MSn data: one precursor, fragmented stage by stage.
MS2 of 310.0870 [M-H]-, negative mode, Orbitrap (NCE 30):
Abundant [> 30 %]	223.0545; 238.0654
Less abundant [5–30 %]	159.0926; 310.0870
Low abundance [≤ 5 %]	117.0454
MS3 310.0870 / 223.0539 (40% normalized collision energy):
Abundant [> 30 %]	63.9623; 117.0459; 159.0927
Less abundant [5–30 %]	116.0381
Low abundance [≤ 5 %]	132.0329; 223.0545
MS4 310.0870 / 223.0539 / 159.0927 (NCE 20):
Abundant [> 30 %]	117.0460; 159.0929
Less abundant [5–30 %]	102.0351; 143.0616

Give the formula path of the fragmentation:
C13H16N3O4S-, minus C3H5NO2 gives C10H11N2O2S-, minus O2S gives C10H11N2-
Formula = C13H17N3O4S
Smiles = CC(NS(=O)(=O)c1ccc2c(cnn2C(C)C)c1)C(=O)O
